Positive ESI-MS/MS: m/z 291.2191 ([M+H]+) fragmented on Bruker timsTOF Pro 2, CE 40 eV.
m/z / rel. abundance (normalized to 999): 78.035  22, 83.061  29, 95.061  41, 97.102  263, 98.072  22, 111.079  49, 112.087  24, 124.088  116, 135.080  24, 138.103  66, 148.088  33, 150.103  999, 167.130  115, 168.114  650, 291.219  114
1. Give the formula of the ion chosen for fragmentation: C16H27N4O+
2. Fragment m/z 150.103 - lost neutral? C8H15NO
3. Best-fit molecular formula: C16H26N4O
4. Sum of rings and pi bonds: 6
5. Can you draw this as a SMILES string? CC1CCCCC1C(=O)NC1CCc2nc(CC)nn2C1
